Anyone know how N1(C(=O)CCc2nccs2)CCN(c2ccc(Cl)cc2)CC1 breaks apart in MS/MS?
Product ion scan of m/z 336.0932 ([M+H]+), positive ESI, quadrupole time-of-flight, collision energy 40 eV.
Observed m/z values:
s, > 30 % | 112.022 [C5H6NS+]	140.017 [C6H6NOS+]
m, 5–30 % | 98.006 [C4H4NS+]
